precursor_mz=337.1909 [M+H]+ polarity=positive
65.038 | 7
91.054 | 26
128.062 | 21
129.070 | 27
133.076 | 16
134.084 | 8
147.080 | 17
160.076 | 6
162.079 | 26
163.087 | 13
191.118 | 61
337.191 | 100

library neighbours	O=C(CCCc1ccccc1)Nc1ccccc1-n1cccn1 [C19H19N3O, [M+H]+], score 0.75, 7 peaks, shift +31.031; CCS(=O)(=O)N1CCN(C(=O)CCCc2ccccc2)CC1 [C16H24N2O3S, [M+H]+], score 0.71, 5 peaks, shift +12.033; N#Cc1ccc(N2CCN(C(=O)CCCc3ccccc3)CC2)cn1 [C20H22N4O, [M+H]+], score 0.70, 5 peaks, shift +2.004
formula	C21H24N2O2
fragments	191.118 C11H15N2O+, 163.087 C9H11N2O+, 162.079 C9H10N2O+, 147.080 C10H11O+, 133.076 C8H9N2+, 129.070 C10H9+, 128.062 C10H8+, 91.054 C7H7+
diagnostic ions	91.054 = benzyl/tropylium
smiles	CCN1C(=O)CCc2cc(NC(=O)CCCc3ccccc3)ccc21
instrument	Orbitrap ID-X, MSn scans merged into one pseudo-MS2
collision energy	NCE 20/40/45/60 merged
